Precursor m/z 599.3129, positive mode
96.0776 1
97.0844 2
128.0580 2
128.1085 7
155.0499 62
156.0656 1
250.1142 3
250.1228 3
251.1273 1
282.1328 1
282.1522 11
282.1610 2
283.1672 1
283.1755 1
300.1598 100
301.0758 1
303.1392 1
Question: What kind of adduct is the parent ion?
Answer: [2M+H]+
Question: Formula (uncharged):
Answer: C18H21NO3
Question: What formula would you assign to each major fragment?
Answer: 300.1598 C18H22NO3+, 155.0499 C11H7O+, 128.1085 C7H14NO+
Question: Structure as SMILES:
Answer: COCC1(O)CCN(C(=O)c2ccc3ccccc3c2)CC1
Question: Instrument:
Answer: Bruker timsTOF Pro 2
Question: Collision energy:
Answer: stepped 20/40/60 eV
Question: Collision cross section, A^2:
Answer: 249.5
